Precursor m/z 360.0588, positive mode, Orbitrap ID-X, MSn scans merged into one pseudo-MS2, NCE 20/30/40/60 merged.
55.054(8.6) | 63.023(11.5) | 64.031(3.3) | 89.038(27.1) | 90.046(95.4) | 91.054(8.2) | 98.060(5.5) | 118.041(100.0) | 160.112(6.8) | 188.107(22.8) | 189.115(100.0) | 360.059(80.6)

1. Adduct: [M+H]+
2. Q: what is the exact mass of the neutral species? 359.0521
3. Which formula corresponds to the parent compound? C18H18BrNO2
4. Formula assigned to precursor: C18H19BrNO2+
5. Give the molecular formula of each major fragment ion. 189.115 C12H15NO+, 188.107 C12H14NO+, 118.041 C8H6O+, 91.054 C7H7+, 90.046 C7H6+, 89.038 C7H5+, 63.023 C5H3+, 55.054 C4H7+
6. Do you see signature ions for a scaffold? 91.054 = benzyl/tropylium
7. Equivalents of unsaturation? 10
8. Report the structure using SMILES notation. O=C(c1ccc(COc2ccc(Br)cc2)cc1)N1CCCC1
